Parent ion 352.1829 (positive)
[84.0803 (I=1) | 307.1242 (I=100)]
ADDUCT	[M+H]+
NEUTRAL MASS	351.1747
CANDIDATE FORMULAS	C9H25F3N7O2P (-0.9 ppm), C10H25ClF3N7O (-1.4 ppm), C21H22FN3O (+2.7 ppm); 22 CHNOPSFCl formulas within 5 ppm
FORMULA	C21H22FN3O
PRECURSOR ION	C21H23FN3O+
FRAGMENTS	307.1242 C19H16FN2O+
NEUTRAL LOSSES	C2H7N (dimethylamine or ethylamine) to 307.1242
SMILES	CN(C)C1CCc2[nH]c3ccc(NC(=O)c4ccc(F)cc4)cc3c2C1
INSTRUMENT	Orbitrap ID-X
COLLISION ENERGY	NCE 30%
